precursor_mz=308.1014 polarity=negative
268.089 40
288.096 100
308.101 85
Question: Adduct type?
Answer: [M-H]-
Question: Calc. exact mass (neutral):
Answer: 309.1089
Question: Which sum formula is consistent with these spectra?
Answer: C15H14F3N3O
Question: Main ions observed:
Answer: 288.096 C15H12F2N3O-; 268.089 C15H11FN3O-
Question: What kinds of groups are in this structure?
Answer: amide, benzene ring, pyrrolidine, pyrazole, aryl fluoride
Question: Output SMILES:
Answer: FCC1CCCN1C(=O)c1c[nH]nc1-c1c(F)cccc1F
Question: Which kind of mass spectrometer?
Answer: Bruker timsTOF Pro 2
Question: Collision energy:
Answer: 20 eV
Question: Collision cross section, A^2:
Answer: 167.4
